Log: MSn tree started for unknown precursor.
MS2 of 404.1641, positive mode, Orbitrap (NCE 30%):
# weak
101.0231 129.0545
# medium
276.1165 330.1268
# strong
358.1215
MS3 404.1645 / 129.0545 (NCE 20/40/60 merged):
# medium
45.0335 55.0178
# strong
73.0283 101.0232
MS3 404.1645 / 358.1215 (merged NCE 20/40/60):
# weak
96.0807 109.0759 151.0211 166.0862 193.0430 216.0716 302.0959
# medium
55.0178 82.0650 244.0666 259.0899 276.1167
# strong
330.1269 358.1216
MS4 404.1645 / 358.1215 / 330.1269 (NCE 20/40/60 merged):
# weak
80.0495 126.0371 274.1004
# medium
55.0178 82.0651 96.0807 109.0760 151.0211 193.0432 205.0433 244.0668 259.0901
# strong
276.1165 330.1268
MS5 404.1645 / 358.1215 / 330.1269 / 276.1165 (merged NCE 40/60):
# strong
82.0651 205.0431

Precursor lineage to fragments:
C20H26N3O4S+, minus C14H17N3OS gives C6H9O3+
C20H26N3O4S+, minus C2H6O gives C18H20N3O3S+, minus CO gives C17H20N3O2S+, minus C3H2O gives C14H18N3OS+
{"adduct": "[M+H]+", "formula": "C20H25N3O4S", "smiles": "CCOC(=O)CCC(=O)N1CCC(c2nnc(-c3ccccc3OC)s2)CC1"}
